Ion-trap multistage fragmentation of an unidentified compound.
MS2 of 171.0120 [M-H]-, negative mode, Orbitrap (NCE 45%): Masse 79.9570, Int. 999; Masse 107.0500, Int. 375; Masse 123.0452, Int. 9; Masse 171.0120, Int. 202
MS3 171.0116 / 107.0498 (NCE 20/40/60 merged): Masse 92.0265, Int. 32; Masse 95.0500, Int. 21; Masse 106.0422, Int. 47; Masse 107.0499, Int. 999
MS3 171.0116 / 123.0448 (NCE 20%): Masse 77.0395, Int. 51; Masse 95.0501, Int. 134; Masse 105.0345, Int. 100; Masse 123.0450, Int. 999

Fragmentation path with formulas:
C7H7O3S-, minus OS gives C7H7O2-
- Composition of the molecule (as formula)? C7H8O3S
- What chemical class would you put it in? Benzenoids > Benzene and substituted derivatives > Benzenesulfonic acids and derivatives
- Deduced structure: Cc1ccc(S(=O)(=O)O)cc1
- Identify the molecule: P-toluenesulfonic acid
